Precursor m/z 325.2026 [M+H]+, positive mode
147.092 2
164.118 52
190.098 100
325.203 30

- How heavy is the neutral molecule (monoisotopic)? 324.1950
- Possible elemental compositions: C19H24N4O (+1.0 ppm), C15H29FO6 (+1.6 ppm), C16H25FN4O2 (-2.6 ppm), C17H29N2O2P (-4.1 ppm); 12 CHNOPSFCl formulas within 5 ppm
- what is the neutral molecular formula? C19H24N4O
- Annotated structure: O=C(NCCCc1ccccc1)NC1CCN(c2ccccn2)C1
- Instrument: Orbitrap ID-X
- Energy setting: 20% (normalized)
